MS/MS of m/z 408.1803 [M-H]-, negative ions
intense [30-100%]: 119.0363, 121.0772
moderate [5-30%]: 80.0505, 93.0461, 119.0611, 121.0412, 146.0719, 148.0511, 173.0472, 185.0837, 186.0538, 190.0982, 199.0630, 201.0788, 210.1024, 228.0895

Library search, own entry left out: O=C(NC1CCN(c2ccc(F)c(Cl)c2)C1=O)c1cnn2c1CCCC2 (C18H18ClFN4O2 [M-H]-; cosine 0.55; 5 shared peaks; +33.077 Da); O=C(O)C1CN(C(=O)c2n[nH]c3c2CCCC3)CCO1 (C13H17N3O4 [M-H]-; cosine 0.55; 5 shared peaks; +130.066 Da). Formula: C20H23N7O3. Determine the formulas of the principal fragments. 201.0788 C10H9N4O-, 121.0772 C7H9N2-, 119.0363 C5H3N4-. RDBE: 13. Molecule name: 3-{4-methoxy-4-[3-(pyrazin-2-yl)-1,2,4-oxadiazol-5-yl]piperidine-1-carbonyl}-4,5,6,7-tetrahydro-2H-indazole. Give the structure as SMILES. COC1(c2nc(-c3cnccn3)no2)CCN(C(=O)c2[nH]nc3c2CCCC3)CC1. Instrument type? Bruker timsTOF Pro 2. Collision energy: 60 eV. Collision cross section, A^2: 210.6.
